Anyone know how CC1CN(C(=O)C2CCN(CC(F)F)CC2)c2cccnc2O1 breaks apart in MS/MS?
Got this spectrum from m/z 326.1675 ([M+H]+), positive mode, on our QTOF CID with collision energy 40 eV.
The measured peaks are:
INTENSE [> 30 %]: [148.0941 [C7H12F2N+], 176.0889 [C8H12F2NO+]]
MODERATE [5–30 %]: [92.0311 [C3H4F2N+], 94.0468 [C3H6F2N+], 110.0483, 118.0660, 120.0626 [C5H8F2N+], 146.0784 [C7H10F2N+], 148.0578 [C6H8F2NO+], 151.0873, 158.0778 [C8H10F2N+], 245.1302 [C14H17N2O2+]]
FAINT [≤ 5 %]: [69.0334 [C4H5O+], 93.0575 [C6H7N+], 132.0629 [C6H8F2N+], 137.0356 [C6H5N2O2+], 138.0721, 149.0709 [C8H9N2O+]]
Collision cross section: 173.8
